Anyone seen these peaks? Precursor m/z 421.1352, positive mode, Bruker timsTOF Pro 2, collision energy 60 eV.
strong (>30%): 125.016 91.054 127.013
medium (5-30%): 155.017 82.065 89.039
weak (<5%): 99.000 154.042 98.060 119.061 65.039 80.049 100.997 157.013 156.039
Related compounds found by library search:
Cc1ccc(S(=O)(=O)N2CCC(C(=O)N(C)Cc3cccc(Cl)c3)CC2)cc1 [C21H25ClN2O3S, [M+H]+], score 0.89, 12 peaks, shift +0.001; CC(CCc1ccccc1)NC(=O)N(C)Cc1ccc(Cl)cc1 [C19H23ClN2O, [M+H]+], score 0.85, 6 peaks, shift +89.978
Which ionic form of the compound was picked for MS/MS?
[M+H]+
Provide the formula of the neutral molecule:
C21H25ClN2O3S
Major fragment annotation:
155.017 C7H7O2S+; 154.042 C8H9ClN+; 125.016 C7H6Cl+; 91.054 C7H7+; 89.039 C7H5+; 82.065 C5H8N+
What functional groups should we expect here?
amide, sulfonamide, benzene ring, piperidine, aryl chloride
Predicted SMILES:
Cc1ccc(S(=O)(=O)N2CCC(C(=O)N(C)Cc3ccc(Cl)cc3)CC2)cc1
